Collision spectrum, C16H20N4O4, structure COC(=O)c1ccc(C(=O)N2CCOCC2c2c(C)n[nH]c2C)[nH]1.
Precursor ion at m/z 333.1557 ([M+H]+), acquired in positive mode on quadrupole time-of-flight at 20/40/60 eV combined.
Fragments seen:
(163.051,100%) C8H7N2O2+ | (120.008,97%) C6H2NO2+ | (86.061,45%) C4H8NO+ | (237.087,39%) C11H13N2O4+ | (182.129,38%) C9H16N3O+ | (152.035,32%) C7H6NO3+ | (119.024,29%) C6H3N2O+ | (139.087,28%) C7H11N2O+
Ion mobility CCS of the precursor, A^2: 186.0
